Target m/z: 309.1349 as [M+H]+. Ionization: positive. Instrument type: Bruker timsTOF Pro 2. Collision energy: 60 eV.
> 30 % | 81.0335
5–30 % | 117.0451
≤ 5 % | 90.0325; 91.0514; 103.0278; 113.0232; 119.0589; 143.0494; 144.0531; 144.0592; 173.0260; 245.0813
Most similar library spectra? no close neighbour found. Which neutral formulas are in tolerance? C17H16N4O2 (+1.0 ppm), C11H20F4O5 (+9.5 ppm), C13H12N10 (+9.7 ppm); 36 CHNOPSFCl formulas within 10 ppm. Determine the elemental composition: C17H16N4O2. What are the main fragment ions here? 81.0335 C5H5O+. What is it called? N-cyclopropyl-N-[(furan-2-yl)methyl]-6-(1H-pyrazol-1-yl)pyridine-2-carboxamide. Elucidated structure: O=C(c1cccc(-n2cccn2)n1)N(Cc1ccco1)C1CC1.
